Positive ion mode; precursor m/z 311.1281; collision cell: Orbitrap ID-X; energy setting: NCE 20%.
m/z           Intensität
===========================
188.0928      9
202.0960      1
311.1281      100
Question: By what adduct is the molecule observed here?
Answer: [M+H]+
Question: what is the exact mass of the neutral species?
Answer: 310.1212
Question: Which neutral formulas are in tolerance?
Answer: C10H20FN4O4P (+0.7 ppm), C12H18N6O2S (-1.2 ppm), C11H22N2O6S (+3.1 ppm); 19 CHNOPSFCl formulas within 5 ppm
Question: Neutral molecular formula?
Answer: C12H18N6O2S
Question: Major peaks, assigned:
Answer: 188.0928 C9H10N5+
Question: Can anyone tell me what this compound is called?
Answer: N-(2-((6-(1H-pyrazol-1-yl)pyridazin-3-yl)amino)ethyl)propane-1-sulfonamide
Question: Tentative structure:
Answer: CCCS(=O)(=O)NCCNc1ccc(-n2cccn2)nn1
